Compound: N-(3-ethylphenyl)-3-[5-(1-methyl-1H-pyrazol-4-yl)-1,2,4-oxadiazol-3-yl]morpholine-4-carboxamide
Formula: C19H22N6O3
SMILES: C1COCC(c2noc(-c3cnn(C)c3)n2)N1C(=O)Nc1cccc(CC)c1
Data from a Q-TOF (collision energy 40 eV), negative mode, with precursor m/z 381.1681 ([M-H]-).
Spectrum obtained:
ms2:
  - [81.047, 0.18]
  - [106.042, 0.11]
  - [124.053, 0.47]
  - [149.047, 1.00]
  - [161.072, 0.03]
  - [179.058, 0.04]
